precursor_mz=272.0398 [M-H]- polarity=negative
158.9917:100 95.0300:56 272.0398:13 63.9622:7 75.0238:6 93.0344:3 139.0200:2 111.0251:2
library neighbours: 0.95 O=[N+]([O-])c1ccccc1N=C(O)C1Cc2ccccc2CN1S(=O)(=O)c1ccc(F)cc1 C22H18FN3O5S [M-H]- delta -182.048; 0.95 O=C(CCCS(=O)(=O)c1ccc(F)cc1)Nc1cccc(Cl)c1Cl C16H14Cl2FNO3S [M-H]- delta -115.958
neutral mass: 273.0471
candidate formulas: C11H12FNO4S (-0.1 ppm), C7H11N7OS2 (+1.6 ppm), C12H5F2N5O (+3.2 ppm); 15 CHNOPSFCl formulas within 5 ppm
formula: C11H12FNO4S
groups: carboxylic acid; sulfonamide; benzene ring; pyrrolidine; aryl fluoride
smiles: O=C(O)C1CCCN1S(=O)(=O)c1ccc(F)cc1
instrument: Orbitrap ID-X, MSn scans merged into one pseudo-MS2
collision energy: NCE 20/30/40/60 merged
